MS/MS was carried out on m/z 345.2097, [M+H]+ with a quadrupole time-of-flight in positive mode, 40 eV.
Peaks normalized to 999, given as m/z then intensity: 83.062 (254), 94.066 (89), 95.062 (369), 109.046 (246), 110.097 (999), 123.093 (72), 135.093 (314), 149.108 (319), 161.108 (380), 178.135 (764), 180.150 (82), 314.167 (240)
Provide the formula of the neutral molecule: C19H25FN4O. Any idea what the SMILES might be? CN1CCCC(CNC(=O)Cc2ccc(F)cc2)C1c1cncn1C.
